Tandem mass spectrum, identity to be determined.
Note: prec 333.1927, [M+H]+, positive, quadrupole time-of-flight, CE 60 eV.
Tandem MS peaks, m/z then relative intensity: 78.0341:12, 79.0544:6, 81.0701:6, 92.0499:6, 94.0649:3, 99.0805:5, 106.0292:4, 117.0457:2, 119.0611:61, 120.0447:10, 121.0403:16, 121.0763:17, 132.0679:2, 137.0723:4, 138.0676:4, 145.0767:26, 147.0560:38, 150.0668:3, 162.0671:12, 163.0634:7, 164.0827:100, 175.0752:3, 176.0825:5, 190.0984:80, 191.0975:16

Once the [M+H]+ adduct is accounted for, M = 333.1927 - 1.0073 = 332.1854 Da.
Searched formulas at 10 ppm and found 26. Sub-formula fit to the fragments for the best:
C10H24N10OS -0.3 ppm, 61%
C17H24N4O3 +1.8 ppm, 96%
C11H25N8O2P +4.9 ppm, 60%
C17H24F4N2 -6.4 ppm, 70%
C13H20N10O +9.8 ppm, 96%
Candidates C17H24N4O3 and C13H20N10O share identical fragment coverage; final call C17H24N4O3 (+1.8 ppm, RDBE 8).
Main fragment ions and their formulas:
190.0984 C10H12N3O+, loss of C7H13NO2
164.0827 C8H10N3O+, loss of C9H15NO2
147.0560 C8H7N2O+, loss of C9H18N2O2
145.0767 C9H9N2+, loss of C8H16N2O3
119.0611 C7H7N2+, loss of C10H18N2O3
These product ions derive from c1(N2CCN(C(=O)C3CCCOC3C)CC2)ccc(C(N)=O)cn1, molecular formula C17H24N4O3.
